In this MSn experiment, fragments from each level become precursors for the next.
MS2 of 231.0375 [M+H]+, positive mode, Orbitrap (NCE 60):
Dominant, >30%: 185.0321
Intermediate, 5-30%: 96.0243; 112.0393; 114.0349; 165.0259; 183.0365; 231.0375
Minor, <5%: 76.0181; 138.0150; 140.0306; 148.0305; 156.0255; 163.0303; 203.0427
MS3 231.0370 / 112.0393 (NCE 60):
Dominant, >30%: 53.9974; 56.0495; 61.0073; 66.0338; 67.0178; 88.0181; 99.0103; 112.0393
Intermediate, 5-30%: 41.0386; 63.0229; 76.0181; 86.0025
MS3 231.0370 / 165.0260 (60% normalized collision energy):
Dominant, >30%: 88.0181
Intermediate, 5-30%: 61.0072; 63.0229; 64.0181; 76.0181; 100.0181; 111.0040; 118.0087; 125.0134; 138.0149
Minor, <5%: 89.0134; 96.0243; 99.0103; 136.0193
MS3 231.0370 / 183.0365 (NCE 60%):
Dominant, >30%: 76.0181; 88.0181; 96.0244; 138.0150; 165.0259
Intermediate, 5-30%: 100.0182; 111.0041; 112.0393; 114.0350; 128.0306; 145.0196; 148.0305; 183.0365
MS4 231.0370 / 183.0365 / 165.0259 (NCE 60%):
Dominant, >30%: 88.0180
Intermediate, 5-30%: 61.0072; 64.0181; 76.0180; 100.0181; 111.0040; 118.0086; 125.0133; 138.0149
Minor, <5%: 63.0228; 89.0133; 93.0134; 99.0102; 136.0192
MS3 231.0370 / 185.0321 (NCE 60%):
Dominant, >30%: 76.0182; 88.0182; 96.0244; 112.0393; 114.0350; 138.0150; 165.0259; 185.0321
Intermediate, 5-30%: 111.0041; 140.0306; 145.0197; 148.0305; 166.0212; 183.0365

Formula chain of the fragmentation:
C9H6F3N2O2+, minus CH3FO2 gives C8H3F2N2+
C9H6F3N2O2+, minus CHFO gives C8H5F2N2O+, minus H2O gives C8H3F2N2+
C9H6F3N2O2+, minus CH2O2 gives C8H4F3N2+
1. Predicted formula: C9H5F3N2O2
2. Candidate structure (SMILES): O=C(O)c1cccn2cc(C(F)(F)F)nc12
3. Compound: 2-(Trifluoromethyl)imidazo[1,2-a]pyridine-8-carboxylic acid
